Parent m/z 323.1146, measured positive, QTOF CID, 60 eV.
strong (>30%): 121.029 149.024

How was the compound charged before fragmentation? [M+H]+. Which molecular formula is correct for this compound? C17H14N4O3. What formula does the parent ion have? C17H15N4O3+. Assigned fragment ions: 149.024 C8H5O3+, 121.029 C7H5O2+. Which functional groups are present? amide, benzene ring. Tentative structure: Cn1cnnc1-c1ccccc1NC(=O)c1ccc2c(c1)OCO2. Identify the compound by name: N-[2-(4-methyl-4H-1,2,4-triazol-3-yl)phenyl]-1,3-dioxaindane-5-carboxamide.
